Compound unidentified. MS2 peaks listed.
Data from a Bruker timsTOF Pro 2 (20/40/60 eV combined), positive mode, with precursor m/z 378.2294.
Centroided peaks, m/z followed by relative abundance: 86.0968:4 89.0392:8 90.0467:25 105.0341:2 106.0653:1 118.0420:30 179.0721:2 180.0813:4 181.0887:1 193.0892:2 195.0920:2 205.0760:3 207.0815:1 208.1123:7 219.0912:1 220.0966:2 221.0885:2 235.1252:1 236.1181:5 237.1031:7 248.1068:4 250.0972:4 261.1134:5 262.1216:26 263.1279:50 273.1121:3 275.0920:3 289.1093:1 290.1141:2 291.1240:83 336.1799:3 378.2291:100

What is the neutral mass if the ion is [M+H]+? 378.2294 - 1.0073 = 377.2221 Da.
Searched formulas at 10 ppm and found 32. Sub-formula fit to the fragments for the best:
C22H27N5O +1.5 ppm, 84%
C14H28F5N5O +1.9 ppm, 67%
C14H31N7O3S +3.2 ppm, 78%
C21H31NO5 +5.0 ppm, 63%
Scoring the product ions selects C22H27N5O (mass error +1.5 ppm, RDBE 12).
Key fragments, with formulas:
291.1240 C17H15N4O+, loss of C5H13N
263.1279 C16H15N4+, loss of C6H13NO
262.1216 C18H16NO+, loss of C4H12N4
261.1134 C16H13N4+, loss of C6H15NO
248.1068 C17H14NO+, loss of C5H14N4
180.0813 C13H10N+, loss of C9H18N4O
90.0467 C7H6+, loss of C15H22N5O
89.0392 C7H5+, loss of C15H23N5O
86.0968 C5H12N+, loss of C17H16N4O
Proposed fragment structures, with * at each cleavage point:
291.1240 *Cc1ccc(C(=O)Nc2cccc(-c3n[nH]c(C)n3)c2)cc1
90.0467 *Cc1ccc(*)cc1
89.0392 *Cc1ccc(*)cc1
86.0968 *N(CC)C(C)C
Pretty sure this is CCN(Cc1ccc(C(=O)Nc2cccc(-c3n[nH]c(C)n3)c2)cc1)C(C)C - formula checks out as C22H27N5O.
